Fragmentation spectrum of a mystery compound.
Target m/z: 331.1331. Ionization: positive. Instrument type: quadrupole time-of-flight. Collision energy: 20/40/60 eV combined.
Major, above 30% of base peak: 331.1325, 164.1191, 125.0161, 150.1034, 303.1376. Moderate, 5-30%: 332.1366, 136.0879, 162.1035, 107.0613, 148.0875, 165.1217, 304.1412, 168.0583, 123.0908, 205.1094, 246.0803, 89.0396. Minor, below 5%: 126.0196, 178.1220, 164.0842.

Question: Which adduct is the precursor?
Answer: [M+H]+
Question: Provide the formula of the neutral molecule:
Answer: C17H19ClN4O
Question: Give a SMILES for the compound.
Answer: Cc1cc(C)nc(N2CCN(Cc3cccc(Cl)c3)C(=O)C2)n1
